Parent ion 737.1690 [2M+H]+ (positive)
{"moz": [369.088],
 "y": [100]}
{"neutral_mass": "368.0806", "formula": "C17H15F3N2O2S", "precursor_ion": "C34H31F6N4O4S2+", "instrument": "Bruker timsTOF Pro 2", "collision_energy": "20 eV", "ccs": "266.8"}
